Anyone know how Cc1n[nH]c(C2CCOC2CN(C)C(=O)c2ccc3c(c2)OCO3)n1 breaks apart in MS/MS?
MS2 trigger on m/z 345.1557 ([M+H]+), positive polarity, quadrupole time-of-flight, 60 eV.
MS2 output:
65.0387 113
121.0287 903
124.0875 27
136.0873 48
149.0239 999
